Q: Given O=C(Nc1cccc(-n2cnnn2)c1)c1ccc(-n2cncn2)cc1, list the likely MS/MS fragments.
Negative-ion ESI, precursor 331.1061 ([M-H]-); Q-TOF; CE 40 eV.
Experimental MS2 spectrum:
peaks <- data.frame(Mz = c(68.027, 104.038, 115.030, 117.046, 131.049, 132.057, 143.049, 144.057, 158.036, 276.089),
  int = c(9, 5, 15, 18, 14, 6, 6, 40, 100, 5),
  assignment = c("C2H2N3-", NA, NA, NA, NA, NA, NA, "C8H6N3-", NA, NA))
